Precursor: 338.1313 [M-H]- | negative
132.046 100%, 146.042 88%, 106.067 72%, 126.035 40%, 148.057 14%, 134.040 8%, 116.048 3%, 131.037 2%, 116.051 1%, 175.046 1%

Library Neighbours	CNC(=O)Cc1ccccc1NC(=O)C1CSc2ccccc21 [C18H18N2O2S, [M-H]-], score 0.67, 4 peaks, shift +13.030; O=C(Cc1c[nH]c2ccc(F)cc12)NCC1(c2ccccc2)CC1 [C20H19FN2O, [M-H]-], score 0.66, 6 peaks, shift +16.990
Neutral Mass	339.1383
Candidate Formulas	C11H20ClF2N7O (0.0 ppm), C13H23ClF5NO (-0.8 ppm), C19H18FN3O2 (+0.8 ppm), C21H22ClNO (-1.2 ppm), C8H20F3N5O6 (+5.9 ppm); 49 CHNOPSFCl formulas within 10 ppm
Formula	C19H18FN3O2
Fragments	148.057 C9H7FN-; 146.042 C9H5FN-; 132.046 C8H6NO-; 126.035 C9H4N-; 106.067 C7H8N-
Smiles	CNC(=O)Cc1ccccc1NC(=O)Cc1c[nH]c2cc(F)ccc12
Instrument	Bruker timsTOF Pro 2
Collision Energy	60 eV
Ccs	174.9
